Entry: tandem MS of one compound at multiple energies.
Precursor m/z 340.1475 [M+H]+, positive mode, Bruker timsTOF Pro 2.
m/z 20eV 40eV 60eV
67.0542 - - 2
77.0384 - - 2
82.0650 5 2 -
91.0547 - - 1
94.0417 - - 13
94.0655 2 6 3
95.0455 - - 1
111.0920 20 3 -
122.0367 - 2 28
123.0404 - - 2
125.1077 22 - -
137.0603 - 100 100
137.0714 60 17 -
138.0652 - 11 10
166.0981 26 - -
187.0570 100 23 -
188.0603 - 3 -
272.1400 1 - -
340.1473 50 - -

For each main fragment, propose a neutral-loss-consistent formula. 187.0570 C9H9F2O2+, 137.0714 C7H9N2O+, 125.1077 C7H13N2+, 111.0920 C6H11N2+. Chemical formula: C16H19F2N3O3. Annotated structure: COc1cc(CNC(=O)N2CCC(C#N)CC2)ccc1OC(F)F.
